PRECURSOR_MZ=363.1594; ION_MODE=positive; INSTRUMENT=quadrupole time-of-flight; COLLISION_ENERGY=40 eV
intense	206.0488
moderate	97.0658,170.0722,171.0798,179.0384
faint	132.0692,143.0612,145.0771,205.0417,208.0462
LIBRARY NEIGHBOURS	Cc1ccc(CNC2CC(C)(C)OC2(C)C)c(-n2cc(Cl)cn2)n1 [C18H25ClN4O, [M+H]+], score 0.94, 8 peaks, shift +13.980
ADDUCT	[M+H]+
NEUTRAL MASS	362.1510
FORMULA	C18H23ClN4O2
GROUPS	amide, pyridine, pyrazole, aryl chloride
SMILES	Cc1ccc(CNC(=O)CCC2CCCOC2)c(-n2cc(Cl)cn2)n1
